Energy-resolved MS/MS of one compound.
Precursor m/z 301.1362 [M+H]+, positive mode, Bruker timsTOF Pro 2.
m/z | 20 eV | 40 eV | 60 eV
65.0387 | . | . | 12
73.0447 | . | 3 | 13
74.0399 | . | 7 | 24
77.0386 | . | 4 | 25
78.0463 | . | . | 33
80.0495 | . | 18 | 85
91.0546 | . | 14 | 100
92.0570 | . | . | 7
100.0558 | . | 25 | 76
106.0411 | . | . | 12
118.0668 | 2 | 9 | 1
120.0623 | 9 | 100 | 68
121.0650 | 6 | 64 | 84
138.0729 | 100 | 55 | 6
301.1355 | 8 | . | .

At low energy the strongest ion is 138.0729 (C5H10F2NO+), but at high energy 91.0546 (C7H7+) outgrows it.
FRAGMENTS: 138.0729 C5H10F2NO+, 121.0650 C8H9O+, 120.0623 C5H8F2N+, 106.0411 C7H6O+, 100.0558 C5H7FN+, 91.0546 C7H7+, 78.0463 C6H6+, 77.0386 C6H5+
FORMULA: C14H18F2N2O3
SMILES: COc1cccc(CNC(=O)N2CC(F)(F)CC2CO)c1
NAME: 4,4-difluoro-2-(hydroxymethyl)-N-[(3-methoxyphenyl)methyl]pyrrolidine-1-carboxamide
